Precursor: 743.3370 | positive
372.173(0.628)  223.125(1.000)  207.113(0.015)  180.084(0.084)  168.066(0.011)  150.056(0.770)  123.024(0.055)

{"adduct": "[2M+H]+", "formula": "C20H22FN3O3", "fragments": "123.024 C7H4FO+", "smiles": "CCc1c[nH]c(=O)c(C(=O)N2CCCN(C(=O)c3ccccc3F)CC2)c1", "instrument": "Bruker timsTOF Pro 2", "collision_energy": "60 eV", "ccs": "260.9"}
